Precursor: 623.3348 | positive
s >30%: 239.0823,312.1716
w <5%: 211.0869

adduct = [2M+H]+
formula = C18H21N3O2
fragments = 312.1716 C18H22N3O2+; 239.0823 C14H11N2O2+; 211.0869 C13H11N2O+
rdbe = 10
smiles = Cc1ccc(NC(=O)c2cccnc2)cc1C(=O)N(C)C(C)C
instrument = Bruker timsTOF Pro 2
collision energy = 20/40/60 eV combined
ccs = 247.3
